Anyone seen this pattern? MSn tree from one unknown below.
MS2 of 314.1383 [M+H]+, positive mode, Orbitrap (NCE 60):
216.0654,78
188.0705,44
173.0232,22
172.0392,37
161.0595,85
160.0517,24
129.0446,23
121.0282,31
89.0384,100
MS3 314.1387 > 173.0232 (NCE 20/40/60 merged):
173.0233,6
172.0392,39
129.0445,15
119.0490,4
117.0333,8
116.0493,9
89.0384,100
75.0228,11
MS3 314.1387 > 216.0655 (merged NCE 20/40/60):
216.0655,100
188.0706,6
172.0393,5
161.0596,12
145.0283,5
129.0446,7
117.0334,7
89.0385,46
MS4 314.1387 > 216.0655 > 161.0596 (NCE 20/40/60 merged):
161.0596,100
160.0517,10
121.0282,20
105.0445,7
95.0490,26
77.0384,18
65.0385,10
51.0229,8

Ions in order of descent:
C18H20NO4+ -(C8H15NO)-> C10H5O3+
C18H20NO4+ -(C6H10O)-> C12H10NO3+ -(C2HNO)-> C10H9O2+
Q: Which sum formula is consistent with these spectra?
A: C18H19NO4
Q: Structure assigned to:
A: 2-(1-oxa-4-azaspiro[4.5]dec-4-ylcarbonyl)-4H-chromen-4-one
Q: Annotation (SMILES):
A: O=C(c1cc(=O)c2ccccc2o1)N1CCOC12CCCCC2
